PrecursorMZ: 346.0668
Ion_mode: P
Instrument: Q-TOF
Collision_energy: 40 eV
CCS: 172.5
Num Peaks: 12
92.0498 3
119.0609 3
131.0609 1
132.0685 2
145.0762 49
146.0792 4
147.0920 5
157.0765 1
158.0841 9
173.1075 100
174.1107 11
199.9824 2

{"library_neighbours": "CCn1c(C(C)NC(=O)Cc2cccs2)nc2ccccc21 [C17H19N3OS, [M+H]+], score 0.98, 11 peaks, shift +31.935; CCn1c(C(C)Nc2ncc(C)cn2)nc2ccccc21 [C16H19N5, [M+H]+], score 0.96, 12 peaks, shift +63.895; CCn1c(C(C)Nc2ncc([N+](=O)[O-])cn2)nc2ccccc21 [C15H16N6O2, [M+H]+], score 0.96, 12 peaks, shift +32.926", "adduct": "[M+H]+", "formula": "C15H16BrN5", "groups": "benzene ring, imidazole, pyrimidine, aryl bromide", "smiles": "c1nc(NC(C)c2nc3ccccc3n2CC)ncc1Br"}
